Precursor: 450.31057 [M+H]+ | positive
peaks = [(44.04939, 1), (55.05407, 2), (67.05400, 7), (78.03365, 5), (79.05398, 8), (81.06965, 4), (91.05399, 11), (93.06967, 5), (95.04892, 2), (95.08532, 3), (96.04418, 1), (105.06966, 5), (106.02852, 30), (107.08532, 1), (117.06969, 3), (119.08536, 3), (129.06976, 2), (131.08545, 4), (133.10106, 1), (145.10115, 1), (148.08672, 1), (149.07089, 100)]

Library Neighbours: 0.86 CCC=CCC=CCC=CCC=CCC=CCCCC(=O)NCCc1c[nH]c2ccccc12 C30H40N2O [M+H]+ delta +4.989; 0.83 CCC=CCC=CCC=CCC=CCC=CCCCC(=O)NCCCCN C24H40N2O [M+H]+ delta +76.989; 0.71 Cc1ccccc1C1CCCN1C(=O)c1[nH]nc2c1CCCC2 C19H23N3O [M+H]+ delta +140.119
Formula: C28H39N3O2
Fragments: 149.07089 C8H9N2O+, 106.02852 C6H4NO+, 91.05399 C7H7+, 79.05398 C6H7+, 67.05400 C5H7+
Name: Nicodicosapent
Smiles: CCC=CCC=CCC=CCC=CCC=CCCCC(=O)NCCNC(=O)c1cccnc1
Instrument: Orbitrap ID-X
Collision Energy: NCE 60%
